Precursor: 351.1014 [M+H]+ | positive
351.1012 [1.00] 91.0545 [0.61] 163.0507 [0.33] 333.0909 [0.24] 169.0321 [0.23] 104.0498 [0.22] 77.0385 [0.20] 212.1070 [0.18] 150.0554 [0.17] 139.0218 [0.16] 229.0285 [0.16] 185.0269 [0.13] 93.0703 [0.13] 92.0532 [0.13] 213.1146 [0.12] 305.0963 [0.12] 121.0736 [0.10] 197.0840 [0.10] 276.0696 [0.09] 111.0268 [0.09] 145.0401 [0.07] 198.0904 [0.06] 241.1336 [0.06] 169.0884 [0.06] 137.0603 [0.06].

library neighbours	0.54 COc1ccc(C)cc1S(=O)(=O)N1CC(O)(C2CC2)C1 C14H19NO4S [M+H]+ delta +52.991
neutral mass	350.0936
formula	C16H18N2O5S
fragments	333.0909 C16H17N2O4S+, 163.0507 C8H7N2O2+, 91.0545 C7H7+
smiles	OC(=O)c1cccc(CCNS(=O)(=O)c2cc(C)ccc2OC)n1
name	6-[2-(2-methoxy-5-methylbenzenesulfonamido)ethyl]pyridine-2-carboxylic acid
instrument	Bruker timsTOF Pro 2
collision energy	stepped 20/40/60 eV
ccs	178.4
